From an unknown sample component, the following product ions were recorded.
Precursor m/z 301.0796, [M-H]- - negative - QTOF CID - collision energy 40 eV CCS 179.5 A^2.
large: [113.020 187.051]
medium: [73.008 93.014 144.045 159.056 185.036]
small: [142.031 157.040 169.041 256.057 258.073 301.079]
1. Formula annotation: C16H12F2N2O2
2. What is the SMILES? c12cc(NC(=O)c3ccc(F)c(F)c3)ccc1CCC(=O)N2
3. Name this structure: 3,4-difluoro-N-(2-oxo-1,2,3,4-tetrahydroquinolin-7-yl)benzamide
